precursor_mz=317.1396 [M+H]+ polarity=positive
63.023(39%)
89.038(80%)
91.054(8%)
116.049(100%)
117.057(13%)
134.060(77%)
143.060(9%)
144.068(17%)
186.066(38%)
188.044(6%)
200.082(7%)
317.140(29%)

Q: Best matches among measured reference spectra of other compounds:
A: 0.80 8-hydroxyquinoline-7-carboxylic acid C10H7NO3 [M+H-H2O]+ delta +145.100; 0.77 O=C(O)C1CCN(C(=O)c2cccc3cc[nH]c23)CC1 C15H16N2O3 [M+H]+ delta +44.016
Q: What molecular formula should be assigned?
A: C19H16N4O
Q: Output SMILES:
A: N#Cc1ccccc1Cn1nc(C2CC2)n(-c2ccccc2)c1=O
Q: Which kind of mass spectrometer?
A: Orbitrap ID-X, MSn scans merged into one pseudo-MS2
Q: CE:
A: merged NCE 20/40/45/60
